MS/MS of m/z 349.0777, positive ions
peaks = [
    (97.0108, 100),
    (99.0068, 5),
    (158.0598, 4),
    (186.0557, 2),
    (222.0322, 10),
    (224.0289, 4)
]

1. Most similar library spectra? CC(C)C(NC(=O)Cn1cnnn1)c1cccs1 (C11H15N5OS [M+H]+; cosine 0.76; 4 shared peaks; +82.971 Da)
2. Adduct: [M+H]+
3. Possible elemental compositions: C17H14ClF5 (0.0 ppm), C10H8F4N8O2 (-0.6 ppm), C17H17ClN2O2S (+1.4 ppm), C13H15F2N2O5P (+5.1 ppm); 115 CHNOPSFCl formulas within 10 ppm
4. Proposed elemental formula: C17H17ClN2O2S
5. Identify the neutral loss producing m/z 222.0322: C6H9NS
6. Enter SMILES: CN(Cc1ccsc1)C(=O)c1ccc(Cl)c(N2CCCC2=O)c1
7. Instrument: Bruker timsTOF Pro 2
8. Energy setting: 40 eV
9. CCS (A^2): 179.6
